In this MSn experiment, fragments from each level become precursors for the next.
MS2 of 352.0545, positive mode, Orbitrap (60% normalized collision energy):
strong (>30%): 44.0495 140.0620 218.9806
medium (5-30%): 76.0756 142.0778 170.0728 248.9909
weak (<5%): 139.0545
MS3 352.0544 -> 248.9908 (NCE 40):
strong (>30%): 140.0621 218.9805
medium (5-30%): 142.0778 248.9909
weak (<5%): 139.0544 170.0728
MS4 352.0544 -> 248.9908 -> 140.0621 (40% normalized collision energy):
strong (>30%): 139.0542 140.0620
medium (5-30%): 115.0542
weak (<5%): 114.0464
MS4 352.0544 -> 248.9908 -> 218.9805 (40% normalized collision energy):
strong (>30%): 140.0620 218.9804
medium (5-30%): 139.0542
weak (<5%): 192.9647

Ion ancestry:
C16H19BrNO3+ -(C4H9NO2)-> C12H10BrO+ -(CH2BrO)-> C11H8+
C16H19BrNO3+ -(C4H9NO2)-> C12H10BrO+ -(CH2O)-> C11H8Br+
{"adduct": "[M+H]+", "formula": "C16H18BrNO3", "smiles": "COCCNC(=O)Cc1c(OC)ccc2cc(Br)ccc12"}
